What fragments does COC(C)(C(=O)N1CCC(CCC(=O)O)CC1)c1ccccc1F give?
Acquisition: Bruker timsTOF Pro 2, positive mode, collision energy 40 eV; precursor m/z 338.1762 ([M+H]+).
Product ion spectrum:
{"productMz": [278.156, 123.061, 121.045, 156.102, 138.072, 138.092, 109.046, 103.054],
 "relInt": [1.00, 0.22, 0.21, 0.11, 0.06, 0.06, 0.03, 0.03]}
